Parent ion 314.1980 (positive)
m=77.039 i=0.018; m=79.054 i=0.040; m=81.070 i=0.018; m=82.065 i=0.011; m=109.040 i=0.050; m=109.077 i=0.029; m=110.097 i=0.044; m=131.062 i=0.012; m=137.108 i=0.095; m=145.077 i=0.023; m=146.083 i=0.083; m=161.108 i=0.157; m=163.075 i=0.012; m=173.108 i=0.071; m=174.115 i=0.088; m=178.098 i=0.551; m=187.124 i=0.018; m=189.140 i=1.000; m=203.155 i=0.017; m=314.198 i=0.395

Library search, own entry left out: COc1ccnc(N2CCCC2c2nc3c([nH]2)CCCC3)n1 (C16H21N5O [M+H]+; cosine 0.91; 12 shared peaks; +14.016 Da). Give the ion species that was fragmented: [M+H]+. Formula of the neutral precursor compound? C17H23N5O. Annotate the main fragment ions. 189.140 C12H17N2+, 178.098 C9H12N3O+, 161.108 C10H13N2+. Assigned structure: COc1ccnc(N2CCCC2c2nc3c(n2C)CCCC3)n1. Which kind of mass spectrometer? Bruker timsTOF Pro 2. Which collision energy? 20/40/60 eV combined. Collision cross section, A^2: 175.3.
